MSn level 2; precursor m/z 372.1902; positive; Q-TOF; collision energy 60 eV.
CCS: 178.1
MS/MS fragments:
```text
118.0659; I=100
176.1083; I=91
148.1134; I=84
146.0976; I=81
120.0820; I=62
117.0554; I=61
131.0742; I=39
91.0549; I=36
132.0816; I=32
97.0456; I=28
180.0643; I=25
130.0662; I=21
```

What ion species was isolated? [M+H]+. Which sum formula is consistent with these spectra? C18H24F3N3O2. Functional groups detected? aniline nitrogen, urea, benzene ring, piperidine, morpholine, trifluoromethyl. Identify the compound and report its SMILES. O=C(NCc1ccccc1N1CCOCC1)N1CCCC(C(F)(F)F)C1.
